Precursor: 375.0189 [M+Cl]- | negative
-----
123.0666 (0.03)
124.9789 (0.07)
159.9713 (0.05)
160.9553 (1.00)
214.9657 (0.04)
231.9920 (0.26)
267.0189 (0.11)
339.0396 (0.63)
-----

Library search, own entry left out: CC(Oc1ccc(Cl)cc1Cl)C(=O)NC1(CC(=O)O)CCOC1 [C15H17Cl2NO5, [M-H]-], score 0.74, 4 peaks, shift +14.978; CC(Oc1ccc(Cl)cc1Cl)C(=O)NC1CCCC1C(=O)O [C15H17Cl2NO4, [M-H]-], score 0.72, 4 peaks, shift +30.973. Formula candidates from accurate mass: C14H14Cl2N4O2 (+0.3 ppm), C20H8N2O4 (+3.2 ppm), C12H9F5N2O4 (+3.7 ppm), C18H10F2N2OS (+3.8 ppm); 65 CHNOPSFCl formulas within 5 ppm. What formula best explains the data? C14H14Cl2N4O2. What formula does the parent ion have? C14H14Cl3N4O2-. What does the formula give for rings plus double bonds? 9. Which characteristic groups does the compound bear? amide; benzene ring; pyrazole; aryl chloride. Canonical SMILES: CC(Oc1cc(Cl)ccc1Cl)C(=O)NN=Cc1ccnn1C. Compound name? 2-(2,5-dichlorophenoxy)-N'-[(E)-(1-methyl-1H-pyrazol-5-yl)methylidene]propanehydrazide. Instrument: Orbitrap ID-X. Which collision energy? stepped or merged NCE 15/20/60.
